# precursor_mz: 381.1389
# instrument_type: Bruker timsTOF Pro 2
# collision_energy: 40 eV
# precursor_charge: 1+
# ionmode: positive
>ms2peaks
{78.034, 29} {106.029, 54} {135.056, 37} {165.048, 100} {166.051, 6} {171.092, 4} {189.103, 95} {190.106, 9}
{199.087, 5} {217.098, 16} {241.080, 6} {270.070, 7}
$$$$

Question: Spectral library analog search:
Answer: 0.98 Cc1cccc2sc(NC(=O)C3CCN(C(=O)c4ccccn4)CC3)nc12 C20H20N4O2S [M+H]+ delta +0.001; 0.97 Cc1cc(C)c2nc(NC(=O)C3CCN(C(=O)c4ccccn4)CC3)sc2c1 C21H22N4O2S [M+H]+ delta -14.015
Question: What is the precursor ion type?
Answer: [M+H]+
Question: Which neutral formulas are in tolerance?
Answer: C9H23ClF2N8O2S (-1.3 ppm), C20H20N4O2S (+2.4 ppm), C12H25FO12 (-3.6 ppm), C13H23ClFN6O2P (+6.2 ppm), C19H25Cl2F3 (+8.1 ppm); 132 CHNOPSFCl formulas within 10 ppm
Question: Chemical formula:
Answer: C20H20N4O2S
Question: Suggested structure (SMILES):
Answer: Cc1ccc2nc(NC(=O)C3CCN(C(=O)c4ccccn4)CC3)sc2c1
